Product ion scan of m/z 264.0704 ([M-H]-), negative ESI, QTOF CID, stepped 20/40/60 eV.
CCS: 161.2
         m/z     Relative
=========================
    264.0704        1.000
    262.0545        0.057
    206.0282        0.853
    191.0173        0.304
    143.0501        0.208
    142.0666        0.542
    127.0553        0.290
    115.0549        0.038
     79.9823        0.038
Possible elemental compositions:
C13H15NO3S (+1.6 ppm), C11H17F2NS2 (+2.4 ppm), C10H14ClF2N3O (-6.3 ppm); 21 CHNOPSFCl formulas within 10 ppm
Formula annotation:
C13H15NO3S
Note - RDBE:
7
What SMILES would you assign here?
CC(O)CNS(=O)(=O)c1ccc2ccccc2c1
